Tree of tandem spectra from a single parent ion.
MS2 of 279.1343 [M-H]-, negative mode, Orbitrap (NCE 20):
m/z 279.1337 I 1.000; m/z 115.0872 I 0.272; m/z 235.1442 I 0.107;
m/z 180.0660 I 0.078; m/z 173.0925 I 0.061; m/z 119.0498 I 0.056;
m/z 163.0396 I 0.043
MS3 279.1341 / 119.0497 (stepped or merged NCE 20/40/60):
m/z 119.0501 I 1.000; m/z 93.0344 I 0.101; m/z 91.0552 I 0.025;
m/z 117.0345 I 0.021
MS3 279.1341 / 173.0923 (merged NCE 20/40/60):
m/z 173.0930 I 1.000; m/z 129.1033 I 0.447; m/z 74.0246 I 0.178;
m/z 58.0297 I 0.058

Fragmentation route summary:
C14H19N2O4-, minus C6H12N2O3 gives C8H7O-
C14H19N2O4-, minus C7H6O gives C7H13N2O3-
- Formula: C14H20N2O4
- How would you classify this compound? Amino acids, peptides, and analogues
- Any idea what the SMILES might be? CC(C)C(N)C(=O)NC(Cc1ccc(O)cc1)C(=O)O
- Annotated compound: Val-Tyr
